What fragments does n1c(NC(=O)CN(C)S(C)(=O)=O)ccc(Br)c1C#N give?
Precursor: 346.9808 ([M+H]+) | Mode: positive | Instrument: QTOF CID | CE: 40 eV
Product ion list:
+++ (over 30%): [122.0274 [C3H8NO2S+]]
++ (5 to 30%): [197.9658 [C6H5BrN3+]; 209.9670 [C7H5BrN3+]; 211.9640]
+ (up to 5%): [78.9851 [CH3O2S+]; 182.9378; 237.9615 [C8H5BrN3O+]]
Collision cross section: 166.9
